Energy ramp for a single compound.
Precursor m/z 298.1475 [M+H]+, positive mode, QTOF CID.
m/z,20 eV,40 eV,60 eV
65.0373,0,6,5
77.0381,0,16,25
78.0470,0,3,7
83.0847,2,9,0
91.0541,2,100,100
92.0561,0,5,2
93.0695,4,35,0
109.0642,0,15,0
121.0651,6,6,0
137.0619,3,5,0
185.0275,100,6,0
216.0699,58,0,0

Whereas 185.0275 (C8H9O3S+) is the most intense fragment under gentle conditions, 91.0541 (C7H7+) prevails under harsh ones.
Major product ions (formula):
216.0699 C9H14NO3S+, 185.0275 C8H9O3S+, 109.0642 C7H9O+, 93.0695 C7H9+, 91.0541 C7H7+, 77.0381 C6H5+
Formula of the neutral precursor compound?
C15H23NO3S
Please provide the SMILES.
COc1ccc(C)cc1S(=O)(=O)N(C)C1CCCCC1
